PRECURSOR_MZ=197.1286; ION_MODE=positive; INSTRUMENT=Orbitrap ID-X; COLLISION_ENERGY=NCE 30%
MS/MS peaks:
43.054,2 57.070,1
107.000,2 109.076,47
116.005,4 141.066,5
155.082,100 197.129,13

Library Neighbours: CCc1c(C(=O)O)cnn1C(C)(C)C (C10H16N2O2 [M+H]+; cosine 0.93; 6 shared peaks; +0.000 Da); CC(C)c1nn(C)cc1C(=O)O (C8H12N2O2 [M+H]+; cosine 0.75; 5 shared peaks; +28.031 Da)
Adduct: [M+H]+
Formula: C10H16N2O2
Precursor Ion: C10H17N2O2+
Smiles: Cc1nn(C(C)C)c(C)c1CC(=O)O
